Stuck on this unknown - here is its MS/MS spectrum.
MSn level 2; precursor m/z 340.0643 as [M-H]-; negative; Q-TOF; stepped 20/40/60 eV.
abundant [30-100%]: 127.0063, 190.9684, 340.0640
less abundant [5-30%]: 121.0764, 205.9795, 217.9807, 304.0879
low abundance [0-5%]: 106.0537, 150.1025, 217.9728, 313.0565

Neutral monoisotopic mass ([M-H]-): 340.0643 + 1.0073 = 341.0716 Da
Mass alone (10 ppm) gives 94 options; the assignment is C13H16ClN5O2S, error +0.7 ppm, RDBE 8.
Fragment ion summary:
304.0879 C13H14N5O2S-, loss of hydrogen chloride (ClH)
205.9795 C5H5ClN3O2S-, loss of C8H10N2
190.9684 C5H4ClN2O2S-, loss of C8H11N3
127.0063 C5H4ClN2-, loss of C8H11N3O2S
121.0764 C7H9N2-, loss of C6H6ClN3O2S
Record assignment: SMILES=Nc1ncc(Cl)cc1S(=O)(=O)N1CCC(c2ncc[nH]2)CC1; formula=C13H16ClN5O2S
